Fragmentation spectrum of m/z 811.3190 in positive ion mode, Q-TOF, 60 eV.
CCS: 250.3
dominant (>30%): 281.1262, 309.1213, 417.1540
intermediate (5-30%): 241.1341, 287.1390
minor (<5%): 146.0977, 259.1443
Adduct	[2M+Na]+
Formula	C21H22N4O4
Rdbe	13
Name	3-[3-(furan-2-yl)-1,2,4-oxadiazol-5-yl]-N-methyl-N-(2-oxo-1-phenylpiperidin-3-yl)propanamide
Smiles	CN(C(=O)CCc1nc(-c2ccco2)no1)C1CCCN(c2ccccc2)C1=O
